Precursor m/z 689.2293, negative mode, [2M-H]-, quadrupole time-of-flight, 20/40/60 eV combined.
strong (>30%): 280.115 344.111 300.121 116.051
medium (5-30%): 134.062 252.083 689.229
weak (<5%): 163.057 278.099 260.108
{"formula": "C19H17F2NO3", "precursor_ion": "C38H33F4N2O6-", "fragments": "344.111 C19H16F2NO3-; 300.121 C18H16F2NO-; 134.062 C8H8NO-", "groups": "carboxylic acid, amide, benzene ring, aryl fluoride", "smiles": "O=C(O)Cc1cccc(C(=O)NC2(c3c(F)cccc3F)CCC2)c1"}
